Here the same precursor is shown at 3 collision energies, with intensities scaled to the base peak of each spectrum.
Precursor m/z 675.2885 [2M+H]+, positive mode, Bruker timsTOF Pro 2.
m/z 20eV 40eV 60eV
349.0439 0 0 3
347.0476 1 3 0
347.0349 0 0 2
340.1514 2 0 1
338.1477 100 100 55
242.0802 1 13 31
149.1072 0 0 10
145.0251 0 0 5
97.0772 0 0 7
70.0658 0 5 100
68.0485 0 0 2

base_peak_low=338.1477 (C17H19F3N3O+); base_peak_high=70.0658 (C4H8N+)
- Proposed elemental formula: C17H18F3N3O
- Suggested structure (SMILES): Cc1n[nH]c(C)c1C1CCCN1C(=O)Cc1cc(F)c(F)cc1F
